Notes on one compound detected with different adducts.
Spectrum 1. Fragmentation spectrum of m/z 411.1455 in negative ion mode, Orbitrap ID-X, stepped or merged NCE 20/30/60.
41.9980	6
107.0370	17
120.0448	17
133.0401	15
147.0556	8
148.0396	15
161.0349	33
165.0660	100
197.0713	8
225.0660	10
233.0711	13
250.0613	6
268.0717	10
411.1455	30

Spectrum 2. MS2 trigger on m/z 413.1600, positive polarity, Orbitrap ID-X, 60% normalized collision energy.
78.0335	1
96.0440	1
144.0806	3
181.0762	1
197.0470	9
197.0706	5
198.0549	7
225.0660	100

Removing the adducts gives 412.1528 from 411.1455 as [M-H]-; 412.1527 from 413.1600 as [M+H]+.
Question: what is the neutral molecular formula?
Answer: C24H20N4O3
Question: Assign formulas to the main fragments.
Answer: from the [M-H]- precursor, 165.0660 C8H9N2O2-; 161.0349 C8H5N2O2-; 148.0396 C8H6NO2-; 133.0401 C7H5N2O-; 120.0448 C7H6NO-
Question: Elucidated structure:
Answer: O=C(CN1C(=O)c2cccnc2Oc2ccccc21)NCCc1c[nH]c2ccccc12
